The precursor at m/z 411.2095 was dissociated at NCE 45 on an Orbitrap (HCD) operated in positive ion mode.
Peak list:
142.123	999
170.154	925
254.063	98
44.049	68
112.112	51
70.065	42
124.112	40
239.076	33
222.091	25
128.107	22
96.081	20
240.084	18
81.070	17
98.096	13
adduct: [M+H]+
neutral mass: 410.2028
formula: C24H30N2O2S
rdbe: 11
class: Benzothiazines / Phenothiazines
groups: ketone; alcohol; tertiary amine; aniline nitrogen; benzene ring; piperidine
smiles: CC(=O)c1ccc2c(c1)N(CCCN1CCC(CCO)CC1)c1ccccc1S2
name: Piperacetazine
